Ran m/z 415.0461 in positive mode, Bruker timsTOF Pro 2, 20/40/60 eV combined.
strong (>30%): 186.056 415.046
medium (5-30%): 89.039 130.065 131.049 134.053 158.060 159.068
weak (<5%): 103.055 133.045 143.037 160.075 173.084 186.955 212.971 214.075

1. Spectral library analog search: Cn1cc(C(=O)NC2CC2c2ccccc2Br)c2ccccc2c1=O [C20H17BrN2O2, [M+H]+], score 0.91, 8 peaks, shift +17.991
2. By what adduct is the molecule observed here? [M+H]+
3. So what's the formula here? C20H16BrFN2O2
4. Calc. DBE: 13
5. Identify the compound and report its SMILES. Cn1cc(C(=O)NC2CC2c2ccc(Br)c(F)c2)c2ccccc2c1=O
6. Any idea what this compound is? N-[(1R,2S)-2-(4-bromo-3-fluorophenyl)cyclopropyl]-2-methyl-1-oxo-1,2-dihydroisoquinoline-4-carboxamide
